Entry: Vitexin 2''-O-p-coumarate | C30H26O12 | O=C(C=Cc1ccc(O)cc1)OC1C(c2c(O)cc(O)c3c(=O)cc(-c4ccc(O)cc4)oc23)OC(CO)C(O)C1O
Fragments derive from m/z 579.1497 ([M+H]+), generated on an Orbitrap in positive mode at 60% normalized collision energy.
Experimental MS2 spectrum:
ProductMz | rel_int [%] | Ion
91.054 | 19 | C7H7+
119.049 | 42 | C8H7O+
147.044 | 100 | C9H7O2+
283.060 | 39 | C16H11O5+
284.068 | 11 | C16H12O5+
295.060 | 14 | C17H11O5+
297.076 | 7 | C17H13O5+
313.071 | 55 | C17H13O6+
